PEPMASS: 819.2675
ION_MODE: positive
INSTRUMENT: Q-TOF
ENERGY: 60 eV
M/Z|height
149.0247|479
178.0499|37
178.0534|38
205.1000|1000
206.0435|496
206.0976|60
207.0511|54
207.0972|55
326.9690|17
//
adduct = [2M+H]+
neutral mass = 409.1308
formula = C18H23N3O6S
precursor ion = C36H47N6O12S2+
groups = amide, sulfone, tertiary amine, benzene ring, piperazine
smiles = O=C(NCC(=O)N1CCN(C2CCS(=O)(=O)C2)CC1)c1ccc2c(c1)OCO2
